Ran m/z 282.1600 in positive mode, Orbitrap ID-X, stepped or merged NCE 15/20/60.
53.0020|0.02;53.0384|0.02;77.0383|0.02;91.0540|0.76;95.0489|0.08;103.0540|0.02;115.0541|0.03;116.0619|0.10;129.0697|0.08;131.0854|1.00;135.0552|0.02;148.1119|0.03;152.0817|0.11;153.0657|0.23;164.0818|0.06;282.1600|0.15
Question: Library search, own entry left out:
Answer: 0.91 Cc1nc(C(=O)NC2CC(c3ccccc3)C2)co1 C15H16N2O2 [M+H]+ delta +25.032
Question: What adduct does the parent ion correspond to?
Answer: [M+H]+
Question: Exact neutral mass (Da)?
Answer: 281.1528
Question: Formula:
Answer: C17H19N3O
Question: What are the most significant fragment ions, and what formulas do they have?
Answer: 152.0817 C7H10N3O+, 131.0854 C10H11+, 129.0697 C10H9+, 116.0619 C9H8+, 91.0540 C7H7+
Question: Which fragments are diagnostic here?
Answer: 91.0540 = benzyl/tropylium
Question: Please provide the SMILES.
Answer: O=C(NC(c1ccccc1)C1CC1)c1cc(C2CC2)[nH]n1
